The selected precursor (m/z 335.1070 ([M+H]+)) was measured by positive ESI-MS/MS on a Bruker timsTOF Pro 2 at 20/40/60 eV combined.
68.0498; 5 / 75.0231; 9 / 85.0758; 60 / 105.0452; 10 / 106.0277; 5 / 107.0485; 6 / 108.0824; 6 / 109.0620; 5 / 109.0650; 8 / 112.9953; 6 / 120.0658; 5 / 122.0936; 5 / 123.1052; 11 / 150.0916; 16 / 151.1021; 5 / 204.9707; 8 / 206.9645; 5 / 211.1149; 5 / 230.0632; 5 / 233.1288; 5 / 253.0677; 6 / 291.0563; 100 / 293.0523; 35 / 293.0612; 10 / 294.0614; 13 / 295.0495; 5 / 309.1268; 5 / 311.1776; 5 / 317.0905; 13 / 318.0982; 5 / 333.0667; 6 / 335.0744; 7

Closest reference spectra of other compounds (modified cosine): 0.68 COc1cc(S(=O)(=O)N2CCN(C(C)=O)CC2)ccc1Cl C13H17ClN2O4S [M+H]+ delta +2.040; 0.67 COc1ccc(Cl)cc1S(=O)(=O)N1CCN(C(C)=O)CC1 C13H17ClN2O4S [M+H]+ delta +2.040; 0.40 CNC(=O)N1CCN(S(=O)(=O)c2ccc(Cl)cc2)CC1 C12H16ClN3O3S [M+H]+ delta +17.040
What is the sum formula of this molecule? C16H18N2O4S
Composition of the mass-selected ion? C16H19N2O4S+
Top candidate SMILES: O=S(=O)(c1ccccc1C#N)N1CCC(C2(C(=O)O)CC2)CC1
